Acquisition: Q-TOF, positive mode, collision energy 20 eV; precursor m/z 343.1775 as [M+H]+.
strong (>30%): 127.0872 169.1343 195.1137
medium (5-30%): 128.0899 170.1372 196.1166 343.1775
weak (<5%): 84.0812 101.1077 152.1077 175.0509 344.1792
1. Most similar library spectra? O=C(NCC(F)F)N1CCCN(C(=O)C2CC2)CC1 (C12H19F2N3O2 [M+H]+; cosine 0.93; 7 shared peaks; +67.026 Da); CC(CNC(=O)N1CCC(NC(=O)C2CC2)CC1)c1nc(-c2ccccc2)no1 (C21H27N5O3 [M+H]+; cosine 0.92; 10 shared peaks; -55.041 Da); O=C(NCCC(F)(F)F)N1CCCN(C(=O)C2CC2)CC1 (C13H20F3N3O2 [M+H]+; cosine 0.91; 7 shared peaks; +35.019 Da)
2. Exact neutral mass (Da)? 342.1692
3. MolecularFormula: C18H22N4O3
4. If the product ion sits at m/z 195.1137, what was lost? C8H8N2O
5. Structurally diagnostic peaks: 84.0812 = tetrahydropyridinium (piperidine type)
6. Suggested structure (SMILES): c12ccccc1onc2CNC(=O)N1CCC(NC(=O)C2CC2)CC1
